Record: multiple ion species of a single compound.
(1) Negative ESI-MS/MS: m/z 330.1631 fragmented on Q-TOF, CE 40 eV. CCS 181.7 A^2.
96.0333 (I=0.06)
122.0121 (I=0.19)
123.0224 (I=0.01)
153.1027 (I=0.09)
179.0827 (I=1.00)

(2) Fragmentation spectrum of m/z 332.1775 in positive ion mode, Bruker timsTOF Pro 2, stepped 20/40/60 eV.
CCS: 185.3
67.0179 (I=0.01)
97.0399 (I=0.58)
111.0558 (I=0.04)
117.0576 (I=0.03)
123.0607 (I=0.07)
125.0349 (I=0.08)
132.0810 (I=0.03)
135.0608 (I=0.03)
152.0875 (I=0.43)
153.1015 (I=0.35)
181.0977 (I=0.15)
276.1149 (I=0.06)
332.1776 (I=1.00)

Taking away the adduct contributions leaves 331.1704 from 330.1631 as [M-H]-; 331.1702 from 332.1775 as [M+H]+.
Question: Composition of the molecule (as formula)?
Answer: C18H22FN3O2
Question: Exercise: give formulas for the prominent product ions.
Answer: from the [M-H]- precursor, 179.0827 C9H11N2O2-, 153.1027 C8H13N2O-, 122.0121 C5H2N2O2-, 96.0333 C4H4N2O-
Question: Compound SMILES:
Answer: CC(C)Cn1[nH]c(CC(=O)N2CCc3ccc(F)cc3C2)cc1=O
